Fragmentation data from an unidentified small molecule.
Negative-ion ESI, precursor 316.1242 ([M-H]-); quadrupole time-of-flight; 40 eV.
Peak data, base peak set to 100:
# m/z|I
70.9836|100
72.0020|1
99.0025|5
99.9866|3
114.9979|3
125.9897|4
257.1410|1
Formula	C15H19N5OS
Name	2-[3-(dimethylamino)phenyl]-N-(1,2,3-thiadiazol-5-yl)pyrrolidine-1-carboxamide
Smiles	C1CCN(C(=O)Nc2cnns2)C1c1cccc(N(C)C)c1
